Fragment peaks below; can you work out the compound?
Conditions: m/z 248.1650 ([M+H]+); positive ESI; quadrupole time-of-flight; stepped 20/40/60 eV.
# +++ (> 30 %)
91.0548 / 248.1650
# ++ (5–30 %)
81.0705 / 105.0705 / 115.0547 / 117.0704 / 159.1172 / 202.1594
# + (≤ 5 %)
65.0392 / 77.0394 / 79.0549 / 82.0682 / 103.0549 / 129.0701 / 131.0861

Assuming [M+H]+, subtracting the adduct gives 248.1650 - 1.0073 = 247.1577 Da for the neutral.
Neutral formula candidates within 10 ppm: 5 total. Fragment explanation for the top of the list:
C8H21N7S -0.8 ppm, 6%
C15H21NO2 +2.0 ppm, 99%
C8H18FN7O +8.2 ppm, 28%
Alternative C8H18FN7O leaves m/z 202.1594 unexplained; C15H21NO2 annotates it as C14H20N+.
The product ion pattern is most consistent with C15H21NO2 (mass error +2.0 ppm, RDBE 6).
MS2 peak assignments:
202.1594 C14H20N+, loss of formic acid (or H2O + CO) (CH2O2)
159.1172 C12H15+, loss of C3H7NO2
117.0704 C9H9+, loss of C6H13NO2
115.0547 C9H7+, loss of C6H15NO2
105.0705 C8H9+, loss of C7H13NO2
91.0548 C7H7+, loss of C8H15NO2
81.0705 C6H9+, loss of C9H13NO2
79.0549 C6H7+, loss of C9H15NO2
Solution: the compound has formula C15H21NO2 and SMILES CC(C(=O)O)N1CCCC(C)(c2ccccc2)C1.
